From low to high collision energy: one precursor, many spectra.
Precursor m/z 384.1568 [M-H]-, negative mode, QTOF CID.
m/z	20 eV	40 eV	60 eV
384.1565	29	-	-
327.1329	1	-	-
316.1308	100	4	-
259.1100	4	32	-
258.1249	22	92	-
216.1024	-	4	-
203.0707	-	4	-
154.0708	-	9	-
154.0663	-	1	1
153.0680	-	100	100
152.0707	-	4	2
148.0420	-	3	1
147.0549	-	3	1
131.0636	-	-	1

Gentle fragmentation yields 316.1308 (C16H18N3O4-) as the main ion, while stronger fragmentation makes 153.0680 (C7H9N2O2-) the main ion.
Predicted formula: C20H23N3O5
Write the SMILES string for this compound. NC(=O)COc1cccc(CNC(=O)C2CCCCN2C(=O)c2ccco2)c1
